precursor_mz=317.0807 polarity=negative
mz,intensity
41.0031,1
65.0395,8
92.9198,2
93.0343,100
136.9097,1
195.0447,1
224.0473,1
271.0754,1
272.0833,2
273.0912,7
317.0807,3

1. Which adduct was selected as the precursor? [M-H]-
2. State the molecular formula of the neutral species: C20H14O4
3. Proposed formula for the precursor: C20H13O4-
4. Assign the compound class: Benzofurans / Benzofuranones
5. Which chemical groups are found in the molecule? lactone, phenol, benzene ring
6. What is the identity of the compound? phenolphthalein
7. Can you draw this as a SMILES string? O=C1OC(c2ccc(O)cc2)(c2ccc(O)cc2)c2ccccc21
8. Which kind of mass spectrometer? Orbitrap ID-X, MSn scans merged into one pseudo-MS2
9. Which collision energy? stepped or merged NCE 15/20/40/60
